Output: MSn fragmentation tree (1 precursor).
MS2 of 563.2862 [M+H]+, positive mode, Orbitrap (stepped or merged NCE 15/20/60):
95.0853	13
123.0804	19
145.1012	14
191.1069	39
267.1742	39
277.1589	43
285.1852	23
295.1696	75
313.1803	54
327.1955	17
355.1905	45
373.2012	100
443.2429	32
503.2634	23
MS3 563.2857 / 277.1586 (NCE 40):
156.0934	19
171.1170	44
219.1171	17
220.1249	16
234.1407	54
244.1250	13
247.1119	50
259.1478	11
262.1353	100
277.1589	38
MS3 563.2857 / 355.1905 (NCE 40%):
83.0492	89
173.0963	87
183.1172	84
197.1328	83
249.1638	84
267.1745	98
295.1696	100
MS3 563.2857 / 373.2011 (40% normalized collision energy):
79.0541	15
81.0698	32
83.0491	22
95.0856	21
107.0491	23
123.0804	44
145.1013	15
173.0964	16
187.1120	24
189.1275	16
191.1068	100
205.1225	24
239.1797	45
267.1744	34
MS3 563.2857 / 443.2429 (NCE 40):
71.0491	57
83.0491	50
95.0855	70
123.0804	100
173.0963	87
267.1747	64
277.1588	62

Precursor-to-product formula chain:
C30H43O10+, minus C8H16O6 gives C22H27O4+
C30H43O10+, minus C8H14O5 gives C22H29O5+
C30H43O10+, minus C4H8O4 gives C26H35O6+
Chemical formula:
C30H42O10
Structure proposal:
CCCC(=O)OC1C(C)CC2(OC(C)=O)C(=O)C3(C)C4CC(C)(C)C(OC(C)=O)C4C(=O)C3(C)C(OC(C)=O)C12
